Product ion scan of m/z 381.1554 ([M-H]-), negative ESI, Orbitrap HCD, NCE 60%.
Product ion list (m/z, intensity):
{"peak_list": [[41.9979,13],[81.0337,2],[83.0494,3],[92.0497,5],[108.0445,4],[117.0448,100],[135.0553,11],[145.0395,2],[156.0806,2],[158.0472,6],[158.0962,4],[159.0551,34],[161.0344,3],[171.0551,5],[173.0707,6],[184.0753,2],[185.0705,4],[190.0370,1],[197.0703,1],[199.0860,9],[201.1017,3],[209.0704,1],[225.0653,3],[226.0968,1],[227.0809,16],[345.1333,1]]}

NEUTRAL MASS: 382.1641
FRAGMENTS: 227.0809 C13H11N2O2-; 159.0551 C9H7N2O-; 135.0553 C7H7N2O-; 117.0448 C7H5N2-; 41.9979 CNO-
DIAGNOSTIC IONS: 41.9979 = cyanate
FORMULA: C20H22N4O4
SMILES: NC(=O)c1ccccc1NC(=O)CCCCC(=O)Nc1ccccc1C(N)=O
